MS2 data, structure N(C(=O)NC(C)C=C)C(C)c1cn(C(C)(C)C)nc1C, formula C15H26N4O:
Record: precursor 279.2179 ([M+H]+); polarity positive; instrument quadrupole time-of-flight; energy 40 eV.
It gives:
|mass|relative abundance|annotation|
|:-:|:-:|:-:|
|83.0620|9|C4H7N2+|
|109.0769|100|C6H9N2+|
|152.0827|12|C7H10N3O+|
CCS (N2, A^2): 172.3
